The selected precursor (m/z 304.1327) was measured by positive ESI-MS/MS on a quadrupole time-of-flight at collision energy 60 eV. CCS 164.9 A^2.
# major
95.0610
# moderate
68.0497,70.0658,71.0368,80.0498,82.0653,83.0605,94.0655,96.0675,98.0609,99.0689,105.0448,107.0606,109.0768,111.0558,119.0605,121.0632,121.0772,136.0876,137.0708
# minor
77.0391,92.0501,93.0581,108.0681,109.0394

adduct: [M+H]+
neutral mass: 303.1253
fragments: 109.0768 C6H9N2+, 99.0689 C5H9NO+, 95.0610 C5H7N2+
formula: C12H21N3O4S
groups: methoxy; sulfonamide; pyrazole
smiles: COCCS(=O)(=O)NC1CCCOC1c1cnn(C)c1
